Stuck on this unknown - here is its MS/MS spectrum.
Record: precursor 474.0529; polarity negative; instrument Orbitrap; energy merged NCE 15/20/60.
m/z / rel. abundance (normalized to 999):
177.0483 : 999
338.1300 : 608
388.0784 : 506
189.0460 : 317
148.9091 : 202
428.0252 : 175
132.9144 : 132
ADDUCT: [M+Cl]-
FORMULA: C19H19F2N3O3S2
SMILES: Cc1nn(CCNC(=O)c2ccccc2S(=O)(=O)C(F)F)c(C)c1-c1ccsc1
NAME: 2-difluoromethanesulfonyl-N-{2-[3,5-dimethyl-4-(thiophen-3-yl)-1H-pyrazol-1-yl]ethyl}benzamide
